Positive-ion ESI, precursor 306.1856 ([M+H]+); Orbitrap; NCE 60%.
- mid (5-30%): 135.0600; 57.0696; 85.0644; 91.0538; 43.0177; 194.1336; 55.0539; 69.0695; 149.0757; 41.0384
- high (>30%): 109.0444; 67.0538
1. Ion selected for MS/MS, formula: C18H25FNO2+
2. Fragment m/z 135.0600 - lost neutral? C9H17NO2
3. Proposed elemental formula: C18H24FNO2
4. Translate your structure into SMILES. O=C(C1CCOCC1)N1CCCCC(c2ccc(F)cc2)C1
